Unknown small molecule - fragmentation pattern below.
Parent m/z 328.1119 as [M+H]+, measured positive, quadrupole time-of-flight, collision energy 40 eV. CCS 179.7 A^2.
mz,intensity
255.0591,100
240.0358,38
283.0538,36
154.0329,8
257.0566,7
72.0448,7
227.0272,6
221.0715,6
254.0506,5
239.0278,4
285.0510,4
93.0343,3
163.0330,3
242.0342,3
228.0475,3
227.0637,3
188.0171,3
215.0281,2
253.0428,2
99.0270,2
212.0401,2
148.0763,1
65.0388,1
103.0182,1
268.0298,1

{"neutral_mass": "327.1041", "precursor_ion": "C17H18N3O2S+", "fragments": "283.0538 C15H11N2O2S+; 255.0591 C14H11N2OS+; 254.0506 C14H10N2OS+; 240.0358 C13H8N2OS+; 239.0278 C13H7N2OS+; 227.0272 C12H7N2OS+; 93.0343 C6H5O+; 72.0448 C3H6NO+", "neutral_losses": "C2H7N (dimethylamine or ethylamine) to 283.0538", "formula": "C17H17N3O2S", "rdbe": "11", "groups": "amide, benzene ring, thiophene, pyrimidine", "smiles": "CCc1cc2c(Oc3cccc(C(=O)N(C)C)c3)ncnc2s1"}
